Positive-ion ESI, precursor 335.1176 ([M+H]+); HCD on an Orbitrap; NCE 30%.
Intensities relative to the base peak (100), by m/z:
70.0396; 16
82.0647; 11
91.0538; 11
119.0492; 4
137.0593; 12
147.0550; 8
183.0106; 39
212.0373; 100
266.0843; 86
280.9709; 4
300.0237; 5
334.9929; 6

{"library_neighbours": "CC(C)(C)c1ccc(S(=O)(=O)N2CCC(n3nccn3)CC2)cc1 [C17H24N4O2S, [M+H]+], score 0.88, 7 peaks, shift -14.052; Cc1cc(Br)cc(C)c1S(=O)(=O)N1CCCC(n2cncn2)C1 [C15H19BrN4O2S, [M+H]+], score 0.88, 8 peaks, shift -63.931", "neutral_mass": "334.1100", "candidate_formulas": "C14H26Cl2F2S (+0.9 ppm), C15H18N4O3S (+1.1 ppm), C17H19ClF4 (-2.4 ppm), C12H25ClF2N2S2 (-3.7 ppm); 40 CHNOPSFCl formulas within 5 ppm", "formula": "C15H18N4O3S", "groups": "ketone, sulfonamide, benzene ring, piperidine", "smiles": "CC(=O)c1cccc(S(=O)(=O)N2CCC(n3nccn3)CC2)c1"}
